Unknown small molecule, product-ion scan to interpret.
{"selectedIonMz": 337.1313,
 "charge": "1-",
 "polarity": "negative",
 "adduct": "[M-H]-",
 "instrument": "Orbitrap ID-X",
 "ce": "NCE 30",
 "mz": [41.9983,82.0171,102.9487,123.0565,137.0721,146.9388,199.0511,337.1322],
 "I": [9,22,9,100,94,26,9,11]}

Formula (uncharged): C18H18N4O3
Deduced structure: Cc1ncn(CC(=O)NCc2cncc(-c3ccco3)c2)c(=O)c1C
